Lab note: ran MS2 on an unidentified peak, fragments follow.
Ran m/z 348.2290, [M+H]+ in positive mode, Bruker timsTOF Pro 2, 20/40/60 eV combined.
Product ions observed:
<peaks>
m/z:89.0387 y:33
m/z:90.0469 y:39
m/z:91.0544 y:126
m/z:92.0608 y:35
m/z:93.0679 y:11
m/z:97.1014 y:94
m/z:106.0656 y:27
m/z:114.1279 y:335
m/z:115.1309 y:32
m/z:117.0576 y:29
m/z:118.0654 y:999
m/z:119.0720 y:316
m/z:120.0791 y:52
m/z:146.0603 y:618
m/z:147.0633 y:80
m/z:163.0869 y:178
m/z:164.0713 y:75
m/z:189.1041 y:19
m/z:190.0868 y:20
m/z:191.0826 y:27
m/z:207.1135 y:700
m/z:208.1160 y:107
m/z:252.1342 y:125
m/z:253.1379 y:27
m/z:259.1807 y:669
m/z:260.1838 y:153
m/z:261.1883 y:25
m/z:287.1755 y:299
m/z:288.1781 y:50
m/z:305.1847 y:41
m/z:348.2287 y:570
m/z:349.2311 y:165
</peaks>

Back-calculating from [M+H]+, 348.2290 - 1.0073 yields a neutral mass of 347.2217 Da.
A 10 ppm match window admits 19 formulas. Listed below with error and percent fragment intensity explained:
C19H29N3O3 +2.4 ppm, 79%
C14H30ClN7O +4.9 ppm, 43%
C24H29NO -9.2 ppm, 42%
In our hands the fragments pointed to C19H29N3O3: +2.4 ppm, RDBE 7.
Sub-formulas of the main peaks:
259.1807 C16H23N2O+, loss of C3H7NO2
207.1135 C11H15N2O2+, loss of C8H15NO
146.0603 C9H8NO+, loss of C10H22N2O2
118.0654 C8H8N+, loss of C11H22N2O3
114.1279 C7H16N+, loss of C12H14N2O3
Identified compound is 2-[(4-{[(2-hydroxyethyl)carbamoyl]methyl}phenyl)amino]-N-(4-methylcyclohexyl)acetamide; C19H29N3O3; CC1CCC(NC(=O)CNc2ccc(CC(=O)NCCO)cc2)CC1
